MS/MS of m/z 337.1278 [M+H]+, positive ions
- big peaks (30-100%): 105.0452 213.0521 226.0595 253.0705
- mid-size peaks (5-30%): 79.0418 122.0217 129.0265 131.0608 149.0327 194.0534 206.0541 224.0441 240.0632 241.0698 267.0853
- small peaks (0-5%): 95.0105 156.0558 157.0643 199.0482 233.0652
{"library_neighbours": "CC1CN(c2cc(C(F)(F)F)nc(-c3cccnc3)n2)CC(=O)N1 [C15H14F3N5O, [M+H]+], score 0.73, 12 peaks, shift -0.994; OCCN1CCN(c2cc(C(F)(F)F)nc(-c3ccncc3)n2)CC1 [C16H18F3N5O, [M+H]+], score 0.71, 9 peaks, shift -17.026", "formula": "C16H15F3N4O", "rdbe": "10", "groups": "alcohol, pyridine, piperidine, pyrimidine, trifluoromethyl", "smiles": "OC12CCN(c3cc(C(F)(F)F)nc(-c4ccncc4)n3)CC1C2", "name": "rac-(1R,6R)-3-[2-(pyridin-4-yl)-6-(trifluoromethyl)pyrimidin-4-yl]-3-azabicyclo[4.1.0]heptan-6-ol", "instrument": "Bruker timsTOF Pro 2", "collision_energy": "60 eV", "ccs": "183.3"}
